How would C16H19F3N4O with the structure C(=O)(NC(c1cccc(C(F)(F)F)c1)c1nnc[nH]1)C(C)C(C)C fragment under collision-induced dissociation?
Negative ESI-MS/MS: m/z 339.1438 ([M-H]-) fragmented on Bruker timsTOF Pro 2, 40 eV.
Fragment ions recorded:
[114.091,99%] = C6H12NO-,[224.045,57%] = C10H5F3N3-,[225.055,100%]
CCS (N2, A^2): 199.3
